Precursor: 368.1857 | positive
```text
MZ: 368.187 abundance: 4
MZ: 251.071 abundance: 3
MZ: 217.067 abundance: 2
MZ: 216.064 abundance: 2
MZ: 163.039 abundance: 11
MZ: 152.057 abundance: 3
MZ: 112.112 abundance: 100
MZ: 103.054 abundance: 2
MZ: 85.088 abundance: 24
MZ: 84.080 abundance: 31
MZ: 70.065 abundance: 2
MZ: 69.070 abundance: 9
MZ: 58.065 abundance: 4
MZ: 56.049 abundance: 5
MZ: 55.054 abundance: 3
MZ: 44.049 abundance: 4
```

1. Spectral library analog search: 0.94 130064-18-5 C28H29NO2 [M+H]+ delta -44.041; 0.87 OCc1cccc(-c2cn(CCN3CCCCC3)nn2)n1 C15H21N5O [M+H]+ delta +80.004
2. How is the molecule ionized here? [M+H]+
3. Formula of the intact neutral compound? C22H25NO4
4. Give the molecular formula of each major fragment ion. 163.039 C9H7O3+, 112.112 C7H14N+, 85.088 C5H11N+, 84.080 C5H10N+, 69.070 C5H9+, 58.065 C3H8N+, 56.049 C3H6N+, 44.049 C2H6N+
5. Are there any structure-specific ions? 84.080 = tetrahydropyridinium (piperidine type)
6. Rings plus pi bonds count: 11
7. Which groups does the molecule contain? ester; ketone; methoxy; tertiary amine; benzene ring; piperidine
8. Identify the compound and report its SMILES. COC(=O)c1ccccc1C(=O)c1ccc(OCCN2CCCCC2)cc1
9. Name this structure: Pitofenone
10. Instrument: Orbitrap ID-X
11. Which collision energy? NCE 45
